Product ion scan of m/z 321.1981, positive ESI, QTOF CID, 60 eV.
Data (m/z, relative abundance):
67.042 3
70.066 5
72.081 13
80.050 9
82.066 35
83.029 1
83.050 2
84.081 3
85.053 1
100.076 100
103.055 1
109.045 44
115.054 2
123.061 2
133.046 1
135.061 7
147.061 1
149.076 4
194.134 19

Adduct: [M+H]+. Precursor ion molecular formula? C18H26FN2O2+. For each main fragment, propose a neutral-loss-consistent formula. 194.134 C12H17FN+; 149.076 C10H10F+; 135.061 C9H8F+; 109.045 C7H6F+; 100.076 C5H10NO+; 82.066 C5H8N+; 72.081 C4H10N+; 70.066 C4H8N+. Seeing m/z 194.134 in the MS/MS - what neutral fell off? C6H9NO2. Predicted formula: C18H25FN2O2. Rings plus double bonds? 7. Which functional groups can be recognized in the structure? amide; secondary amine; benzene ring; piperidine; morpholine; aryl fluoride. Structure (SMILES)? C(=O)(C1NCCOC1C)N1CCC(Cc2ccccc2F)CC1.
